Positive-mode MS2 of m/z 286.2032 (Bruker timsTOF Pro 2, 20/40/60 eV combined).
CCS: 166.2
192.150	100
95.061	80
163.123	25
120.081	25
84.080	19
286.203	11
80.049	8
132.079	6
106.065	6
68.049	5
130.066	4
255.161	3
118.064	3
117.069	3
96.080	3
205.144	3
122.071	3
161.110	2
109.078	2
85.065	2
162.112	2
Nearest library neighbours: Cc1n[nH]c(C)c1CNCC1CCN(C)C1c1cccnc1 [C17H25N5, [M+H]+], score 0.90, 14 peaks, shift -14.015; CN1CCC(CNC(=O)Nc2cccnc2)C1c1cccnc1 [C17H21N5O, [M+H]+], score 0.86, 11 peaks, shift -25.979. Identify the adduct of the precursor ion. [M+H]+. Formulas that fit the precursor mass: C16H23N5 (+2.0 ppm), C15H28ClN3 (-4.4 ppm), C15H27NO4 (+6.7 ppm); 6 CHNOPSFCl formulas within 10 ppm. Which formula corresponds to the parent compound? C16H23N5. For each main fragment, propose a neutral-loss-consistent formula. 192.150 C11H18N3+; 163.123 C10H15N2+; 120.081 C8H10N+; 95.061 C5H7N2+; 84.080 C5H10N+. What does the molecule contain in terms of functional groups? secondary amine, tertiary amine, pyridine, pyrrolidine, pyrazole. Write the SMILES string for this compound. Cc1n[nH]cc1CNCC1CCN(C)C1c1cccnc1.
